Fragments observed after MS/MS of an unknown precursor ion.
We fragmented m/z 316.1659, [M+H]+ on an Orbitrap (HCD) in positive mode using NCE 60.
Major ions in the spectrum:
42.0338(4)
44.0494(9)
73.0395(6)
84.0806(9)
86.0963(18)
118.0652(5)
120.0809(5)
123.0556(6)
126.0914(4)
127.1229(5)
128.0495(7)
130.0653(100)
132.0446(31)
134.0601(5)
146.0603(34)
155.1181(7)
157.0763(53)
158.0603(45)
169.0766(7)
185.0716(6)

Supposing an [M+H]+ ion, M works out to 316.1659 - 1.0073 = 315.1586 Da.
Note: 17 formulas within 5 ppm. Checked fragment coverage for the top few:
C8H23FN7O3P +0.7 ppm, 86%
C17H21N3O3 +1.1 ppm, 100%
C10H21N9OS -1.1 ppm, 67%
C17H21N3O3 accounts for the largest share of fragment intensity and is selected (+1.1 ppm, RDBE 9).
Breaking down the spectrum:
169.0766 C11H9N2+, loss of C6H13NO3
158.0603 C10H8NO+, loss of C7H14N2O2
157.0763 C10H9N2+, loss of C7H13NO3
146.0603 C9H8NO+, loss of C8H14N2O2
132.0446 C8H6NO+, loss of C9H16N2O2
130.0653 C9H8N+, loss of C8H14N2O3
86.0963 C5H12N+, loss of C12H10N2O3; leucine/isoleucine immonium
84.0806 C5H10N+, loss of C12H12N2O3
44.0494 C2H6N+, loss of C15H16N2O3
Spectrum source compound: CC(C)CC1NC(=O)C2CC3(O)c4ccccc4NC3N2C1=O, C17H21N3O3.
A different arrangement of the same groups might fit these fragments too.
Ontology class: Indoles and derivatives / Pyrroloindoles
